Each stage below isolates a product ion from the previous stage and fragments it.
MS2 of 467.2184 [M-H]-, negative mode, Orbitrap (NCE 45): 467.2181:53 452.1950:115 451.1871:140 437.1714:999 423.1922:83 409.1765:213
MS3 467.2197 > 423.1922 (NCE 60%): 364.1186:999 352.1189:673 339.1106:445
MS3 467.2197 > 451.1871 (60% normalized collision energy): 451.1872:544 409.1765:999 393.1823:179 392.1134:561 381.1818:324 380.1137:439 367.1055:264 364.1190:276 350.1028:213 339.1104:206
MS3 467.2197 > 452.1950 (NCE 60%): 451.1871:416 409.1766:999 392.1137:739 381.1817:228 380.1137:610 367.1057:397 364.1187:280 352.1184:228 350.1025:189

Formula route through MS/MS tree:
C27H27N6O2- -(C2H4O)-> C25H23N6O-
C27H27N6O2- -(CH4)-> C26H23N6O2-
C27H27N6O2- -(CH3)-> C26H24N6O2-
Question: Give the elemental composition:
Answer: C27H28N6O2
Question: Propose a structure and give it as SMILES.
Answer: COc1ccc(-c2nc3ccc(-c4nc5ccc(N6CCN(C)CC6)cc5[nH]4)cc3[nH]2)cc1OC
